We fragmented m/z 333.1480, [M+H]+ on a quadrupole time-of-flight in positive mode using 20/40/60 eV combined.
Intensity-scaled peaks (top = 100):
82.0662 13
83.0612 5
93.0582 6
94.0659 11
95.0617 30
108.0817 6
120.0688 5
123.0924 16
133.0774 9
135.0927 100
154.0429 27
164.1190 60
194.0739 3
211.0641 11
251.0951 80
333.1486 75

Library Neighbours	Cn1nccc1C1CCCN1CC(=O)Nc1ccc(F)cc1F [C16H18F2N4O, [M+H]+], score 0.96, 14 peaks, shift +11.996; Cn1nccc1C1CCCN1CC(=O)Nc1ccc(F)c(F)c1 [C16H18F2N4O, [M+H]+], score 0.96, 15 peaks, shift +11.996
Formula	C17H21ClN4O
Fragments	251.0951 C13H16ClN2O+, 164.1190 C9H14N3+, 154.0429 C8H9ClN+, 123.0924 C7H11N2+, 95.0617 C5H7N2+
Smiles	Cc1ccc(Cl)cc1NC(=O)CN1CCCC1c1ccnn1C
Name	N-(5-chloro-2-methylphenyl)-2-[2-(1-methyl-1H-pyrazol-5-yl)pyrrolidin-1-yl]acetamide
